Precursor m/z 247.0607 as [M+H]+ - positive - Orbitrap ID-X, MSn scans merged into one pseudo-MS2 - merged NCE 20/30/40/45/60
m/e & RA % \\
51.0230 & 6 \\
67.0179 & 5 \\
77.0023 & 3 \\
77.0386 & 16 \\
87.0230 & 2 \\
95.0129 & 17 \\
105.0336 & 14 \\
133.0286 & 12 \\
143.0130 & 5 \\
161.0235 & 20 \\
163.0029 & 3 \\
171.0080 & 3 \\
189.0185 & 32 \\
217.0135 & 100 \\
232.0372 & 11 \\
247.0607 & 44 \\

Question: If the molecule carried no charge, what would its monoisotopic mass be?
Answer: 246.0528
Question: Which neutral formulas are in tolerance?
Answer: C5H12ClFN4O4 (+1.3 ppm), C13H10O5 (+2.4 ppm), C7H3FN10 (+3.3 ppm); 12 CHNOPSFCl formulas within 5 ppm
Question: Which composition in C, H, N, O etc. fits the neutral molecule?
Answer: C13H10O5
Question: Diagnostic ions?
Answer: 77.0386 = phenyl
Question: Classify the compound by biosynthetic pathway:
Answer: Shikimates and Phenylpropanoids; Coumarins; Furocoumarins
Question: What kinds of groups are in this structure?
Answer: methoxy; benzene ring; furan
Question: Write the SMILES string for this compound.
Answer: COc1c2ccoc2c(OC)c2oc(=O)ccc12
Question: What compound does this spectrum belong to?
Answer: Isopimpinellin
